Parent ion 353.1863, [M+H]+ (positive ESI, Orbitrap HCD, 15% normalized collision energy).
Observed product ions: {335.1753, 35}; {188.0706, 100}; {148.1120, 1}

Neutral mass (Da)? 352.1787. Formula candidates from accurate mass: C21H24N2O3 (+0.9 ppm), C13H25F5N2O3 (+1.4 ppm), C16H25ClN6O (+3.4 ppm), C11H25FN8O2S (-4.3 ppm), C16H24F4N2O2 (+4.6 ppm); 23 CHNOPSFCl formulas within 5 ppm. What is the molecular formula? C21H24N2O3. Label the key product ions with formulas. 335.1753 C21H23N2O2+, 188.0706 C11H10NO2+. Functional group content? amide; alcohol; benzene ring. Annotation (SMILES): CC(=O)N1CCc2cc(C(=O)NCC(O)c3cc(C)cc(C)c3)ccc21.
